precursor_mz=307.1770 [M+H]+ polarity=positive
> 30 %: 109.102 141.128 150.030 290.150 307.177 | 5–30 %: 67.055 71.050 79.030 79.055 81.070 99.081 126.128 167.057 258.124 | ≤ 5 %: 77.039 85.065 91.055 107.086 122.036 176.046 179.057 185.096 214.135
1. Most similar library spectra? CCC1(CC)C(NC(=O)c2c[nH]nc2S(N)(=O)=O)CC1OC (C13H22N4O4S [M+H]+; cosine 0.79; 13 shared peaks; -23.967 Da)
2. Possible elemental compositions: C15H22N4O3 (+1.7 ppm), C9H23N8O2P (+5.1 ppm), C15H25ClF2N2 (+7.5 ppm), C13H21F3N4O (+9.7 ppm); 15 CHNOPSFCl formulas within 10 ppm
3. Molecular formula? C15H22N4O3
4. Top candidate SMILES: CCC1(CC)C(NC(=O)c2nccnc2C(N)=O)CC1OC
5. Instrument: Bruker timsTOF Pro 2
6. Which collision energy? stepped 20/40/60 eV
7. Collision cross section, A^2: 173.9
